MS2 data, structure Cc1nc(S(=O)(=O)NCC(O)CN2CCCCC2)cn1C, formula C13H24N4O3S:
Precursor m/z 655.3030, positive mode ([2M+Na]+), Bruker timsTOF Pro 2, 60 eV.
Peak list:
142.123|0.11 "C8H16NO+"
164.103|0.06
164.107|0.03
255.056|0.03
339.146|1.00 "C13H24N4NaO3S+"
CCS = 250.2
